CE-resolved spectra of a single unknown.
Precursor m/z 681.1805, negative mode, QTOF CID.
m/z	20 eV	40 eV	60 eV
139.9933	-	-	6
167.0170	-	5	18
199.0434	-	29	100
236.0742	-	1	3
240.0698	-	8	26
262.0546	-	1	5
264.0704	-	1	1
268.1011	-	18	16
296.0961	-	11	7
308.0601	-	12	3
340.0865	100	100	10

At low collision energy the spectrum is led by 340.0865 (C15H18NO6S-); at high energy, 199.0434 (C9H11O3S-) takes over.
1. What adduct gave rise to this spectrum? [2M-H]-
2. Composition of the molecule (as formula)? C15H19NO6S
3. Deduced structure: COCCS(=O)(=O)c1ccc(C(=O)N2CCCC2C(=O)O)cc1
